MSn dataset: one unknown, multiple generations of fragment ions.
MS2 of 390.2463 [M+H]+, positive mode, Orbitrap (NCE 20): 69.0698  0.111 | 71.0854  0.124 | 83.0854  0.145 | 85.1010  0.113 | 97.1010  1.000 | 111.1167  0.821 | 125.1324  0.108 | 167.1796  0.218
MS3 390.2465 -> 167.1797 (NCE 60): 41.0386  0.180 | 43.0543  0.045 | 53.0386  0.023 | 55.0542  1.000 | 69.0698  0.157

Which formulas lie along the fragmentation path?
C23H36NO2S+ -(C11H13NO2S)-> C12H23+
Q: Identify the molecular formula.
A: C23H35NO2S
Q: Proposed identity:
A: Dalcetrapib
Q: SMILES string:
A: CCC(CC)CC1(C(=O)Nc2ccccc2SC(=O)C(C)C)CCCCC1
